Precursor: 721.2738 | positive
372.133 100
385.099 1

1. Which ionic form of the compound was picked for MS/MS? [2M+Na]+
2. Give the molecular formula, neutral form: C20H19N3O3
3. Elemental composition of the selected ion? C40H38N6NaO6+
4. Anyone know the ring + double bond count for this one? 13
5. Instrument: Bruker timsTOF Pro 2
6. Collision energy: 20 eV
7. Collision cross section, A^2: 264.6
